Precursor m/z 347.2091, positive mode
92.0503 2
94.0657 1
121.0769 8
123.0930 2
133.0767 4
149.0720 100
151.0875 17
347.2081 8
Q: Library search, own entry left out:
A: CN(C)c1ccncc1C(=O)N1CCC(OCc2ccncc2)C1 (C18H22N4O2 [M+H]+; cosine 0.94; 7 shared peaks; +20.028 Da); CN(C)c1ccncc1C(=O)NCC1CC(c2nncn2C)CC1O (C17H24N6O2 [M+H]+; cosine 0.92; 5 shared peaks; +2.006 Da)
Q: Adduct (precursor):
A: [M+H]+
Q: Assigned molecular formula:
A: C18H26N4O3
Q: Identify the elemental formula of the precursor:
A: C18H27N4O3+
Q: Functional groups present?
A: amide, pyridine, piperidine
Q: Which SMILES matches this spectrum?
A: CN(C)c1ccncc1C(=O)N1CCC(C2OCCC2C(N)=O)CC1
Q: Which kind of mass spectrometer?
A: Bruker timsTOF Pro 2
Q: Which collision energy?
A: 40 eV
Q: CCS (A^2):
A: 181.6
